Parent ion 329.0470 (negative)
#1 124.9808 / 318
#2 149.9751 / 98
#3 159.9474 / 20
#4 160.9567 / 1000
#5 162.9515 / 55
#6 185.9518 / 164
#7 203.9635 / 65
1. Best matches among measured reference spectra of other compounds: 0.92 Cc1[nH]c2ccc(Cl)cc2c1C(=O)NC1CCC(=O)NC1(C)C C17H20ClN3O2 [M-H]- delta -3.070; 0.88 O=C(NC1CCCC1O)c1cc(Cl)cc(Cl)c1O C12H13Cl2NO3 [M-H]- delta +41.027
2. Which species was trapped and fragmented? [M-H]-
3. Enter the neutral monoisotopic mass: 330.0538
4. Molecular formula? C14H16Cl2N2O3
5. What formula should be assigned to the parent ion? C14H15Cl2N2O3-
6. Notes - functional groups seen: amide; phenol; benzene ring; pyrrolidine; aryl chloride
7. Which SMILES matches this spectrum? O=C(NCCC(=O)N1CCCC1)c1ccc(Cl)c(Cl)c1O
8. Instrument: Bruker timsTOF Pro 2
9. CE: 60 eV
10. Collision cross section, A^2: 169.1
